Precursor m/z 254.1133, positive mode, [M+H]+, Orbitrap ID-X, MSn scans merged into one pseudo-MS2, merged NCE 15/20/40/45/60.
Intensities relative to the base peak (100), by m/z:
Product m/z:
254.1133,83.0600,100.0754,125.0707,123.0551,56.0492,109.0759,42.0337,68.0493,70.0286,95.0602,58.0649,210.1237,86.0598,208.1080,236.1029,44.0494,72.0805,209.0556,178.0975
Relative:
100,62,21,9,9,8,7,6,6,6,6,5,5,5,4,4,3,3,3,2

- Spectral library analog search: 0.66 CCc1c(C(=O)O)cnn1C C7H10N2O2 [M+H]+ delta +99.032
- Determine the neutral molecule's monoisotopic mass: 253.1063
- Formula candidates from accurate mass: C9H17F2N3OS (-0.1 ppm), C11H15N3O4 (-0.9 ppm), C6H16ClN7O2 (+2.5 ppm), C12H16FN3S (+4.5 ppm); 5 CHNOPSFCl formulas within 5 ppm
- Which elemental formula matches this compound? C11H15N3O4
- Substructure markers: 100.0754 = methylene-morpholinium
- Please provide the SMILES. N1(CC)C(=O)COC(C(=O)O)C1c1ccnn1C
